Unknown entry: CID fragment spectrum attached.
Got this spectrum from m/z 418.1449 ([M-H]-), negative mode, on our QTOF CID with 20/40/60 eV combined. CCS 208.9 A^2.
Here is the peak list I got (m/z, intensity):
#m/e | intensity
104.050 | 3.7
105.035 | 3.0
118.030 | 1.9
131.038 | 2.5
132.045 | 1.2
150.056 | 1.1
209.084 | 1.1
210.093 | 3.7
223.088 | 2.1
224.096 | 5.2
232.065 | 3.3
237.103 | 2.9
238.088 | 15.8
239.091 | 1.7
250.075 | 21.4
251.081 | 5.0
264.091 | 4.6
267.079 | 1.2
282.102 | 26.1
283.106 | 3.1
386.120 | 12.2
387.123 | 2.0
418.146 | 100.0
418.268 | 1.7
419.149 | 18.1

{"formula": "C20H25N3O5S", "smiles": "CCN(CC)S(=O)(=O)c1ccc(C)c(NC(=O)c2ccc(NC(=O)OC)cc2)c1"}
